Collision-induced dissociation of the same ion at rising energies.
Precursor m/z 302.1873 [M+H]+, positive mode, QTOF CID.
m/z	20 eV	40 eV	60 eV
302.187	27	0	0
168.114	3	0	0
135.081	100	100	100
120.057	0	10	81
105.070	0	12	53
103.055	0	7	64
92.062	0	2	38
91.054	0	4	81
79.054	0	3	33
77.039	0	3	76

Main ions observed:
135.081 C9H11O+, 120.057 C6H6N3+, 105.070 C8H9+, 103.055 C8H7+, 92.062 C7H8+, 91.054 C7H7+, 79.054 C6H7+, 77.039 C6H5+
Neutral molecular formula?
C17H23N3O2
Structure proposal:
COc1cc(CNc2nnc(CC3CCCC3)o2)ccc1C
Substance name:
5-(cyclopentylmethyl)-N-[(3-methoxy-4-methylphenyl)methyl]-1,3,4-oxadiazol-2-amine
